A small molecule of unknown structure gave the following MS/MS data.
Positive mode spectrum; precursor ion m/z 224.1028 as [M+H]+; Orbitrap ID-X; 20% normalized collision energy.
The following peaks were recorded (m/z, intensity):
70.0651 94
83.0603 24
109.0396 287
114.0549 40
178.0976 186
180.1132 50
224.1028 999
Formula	C10H13N3O3
Smiles	Cn1nccc1C(=O)N1CCCC1C(=O)O
